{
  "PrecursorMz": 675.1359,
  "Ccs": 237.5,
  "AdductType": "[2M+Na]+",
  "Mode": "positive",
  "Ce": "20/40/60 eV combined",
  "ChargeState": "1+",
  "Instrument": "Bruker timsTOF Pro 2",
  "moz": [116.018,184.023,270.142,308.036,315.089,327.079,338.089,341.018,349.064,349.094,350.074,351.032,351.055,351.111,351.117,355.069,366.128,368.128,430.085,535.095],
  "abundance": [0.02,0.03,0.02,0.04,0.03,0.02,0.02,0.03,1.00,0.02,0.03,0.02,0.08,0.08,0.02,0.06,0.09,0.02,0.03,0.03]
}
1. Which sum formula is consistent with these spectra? C14H15FN2O4S
2. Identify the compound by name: 2-(4-fluorophenyl)-2-[2-(4-oxo-1,3-thiazolidin-3-yl)acetamido]propanoic acid
3. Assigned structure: CC(NC(=O)CN1CSCC1=O)(C(=O)O)c1ccc(F)cc1
